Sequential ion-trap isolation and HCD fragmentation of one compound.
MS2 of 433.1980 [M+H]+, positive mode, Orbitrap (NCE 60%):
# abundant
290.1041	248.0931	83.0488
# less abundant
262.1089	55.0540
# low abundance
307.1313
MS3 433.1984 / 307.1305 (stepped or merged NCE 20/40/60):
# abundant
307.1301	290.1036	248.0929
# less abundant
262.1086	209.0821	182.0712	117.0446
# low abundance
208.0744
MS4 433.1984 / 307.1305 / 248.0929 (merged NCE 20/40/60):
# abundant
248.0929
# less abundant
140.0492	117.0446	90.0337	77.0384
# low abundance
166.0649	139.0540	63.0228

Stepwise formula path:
C23H25N6O3+, minus C7H10O2 gives C16H15N6O+, minus C2H5NO gives C14H10N5+
formula: C23H24N6O3
smiles: C12(CCN(C(=O)CCc3nnc4c5cc(-c6ccccc6)nn5ccn34)CC1)OCCO2
